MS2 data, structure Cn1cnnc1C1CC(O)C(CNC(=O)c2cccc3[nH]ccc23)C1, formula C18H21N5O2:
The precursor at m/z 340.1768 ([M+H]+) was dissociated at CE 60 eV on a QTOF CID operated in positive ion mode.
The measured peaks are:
strong (30-100%): 116.0501, 144.0456
medium (5-30%): 89.0393
CCS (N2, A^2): 180.9
